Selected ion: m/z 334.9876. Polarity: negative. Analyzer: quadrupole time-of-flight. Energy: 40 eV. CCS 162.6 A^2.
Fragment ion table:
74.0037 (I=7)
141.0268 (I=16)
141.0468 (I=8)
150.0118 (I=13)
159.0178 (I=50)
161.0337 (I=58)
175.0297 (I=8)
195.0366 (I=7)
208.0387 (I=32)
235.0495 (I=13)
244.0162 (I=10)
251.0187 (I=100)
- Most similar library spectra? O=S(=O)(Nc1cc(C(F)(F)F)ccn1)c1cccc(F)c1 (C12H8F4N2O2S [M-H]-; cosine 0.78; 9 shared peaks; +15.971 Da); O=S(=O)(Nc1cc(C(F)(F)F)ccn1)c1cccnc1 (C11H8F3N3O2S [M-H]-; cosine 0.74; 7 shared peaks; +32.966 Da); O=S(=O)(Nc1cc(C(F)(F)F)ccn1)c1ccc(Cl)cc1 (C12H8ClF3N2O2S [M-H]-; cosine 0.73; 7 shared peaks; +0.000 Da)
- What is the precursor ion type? [M-H]-
- Monoisotopic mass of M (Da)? 335.9947
- Formulas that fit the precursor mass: C12H8ClF3N2O2S (+0.5 ppm), C15H10ClFN2S2 (-2.7 ppm), C9H10Cl2N6O2S (-4.2 ppm), C8H6F5N2O5P (+4.2 ppm), C7H4Cl2F2N10 (-5.0 ppm); 116 CHNOPSFCl formulas within 10 ppm
- MolecularFormula: C12H8ClF3N2O2S
- Proposed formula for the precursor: C12H7ClF3N2O2S-
- Annotation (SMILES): O=S(=O)(Nc1cc(C(F)(F)F)ccn1)c1ccccc1Cl
- Exam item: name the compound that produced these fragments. 2-chloro-N-[4-(trifluoromethyl)pyridin-2-yl]benzene-1-sulfonamide
